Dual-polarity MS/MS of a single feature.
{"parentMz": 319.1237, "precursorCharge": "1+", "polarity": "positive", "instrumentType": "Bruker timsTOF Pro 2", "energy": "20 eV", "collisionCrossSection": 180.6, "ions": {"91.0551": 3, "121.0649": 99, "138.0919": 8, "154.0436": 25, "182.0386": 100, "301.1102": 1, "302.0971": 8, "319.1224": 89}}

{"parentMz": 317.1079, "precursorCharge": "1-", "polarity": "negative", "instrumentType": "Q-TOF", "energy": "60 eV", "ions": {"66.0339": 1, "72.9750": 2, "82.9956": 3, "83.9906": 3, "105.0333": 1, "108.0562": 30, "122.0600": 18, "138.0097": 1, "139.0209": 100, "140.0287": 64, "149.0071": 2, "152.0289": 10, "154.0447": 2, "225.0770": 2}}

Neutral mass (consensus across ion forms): 318.1164 from 319.1237 as [M+H]+, 318.1152 from 317.1079 as [M-H]-
formula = C15H18N4O2S
fragments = from the [M-H]- precursor, 152.0289 C6H6N3S-; 140.0287 C5H6N3S-; 122.0600 C7H8NO-; 108.0562 C5H6N3-; 83.9906 C3H2NS-
smiles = c1c(CNC(=O)CSc2nnc(C3CC3)[nH]2)cccc1OC
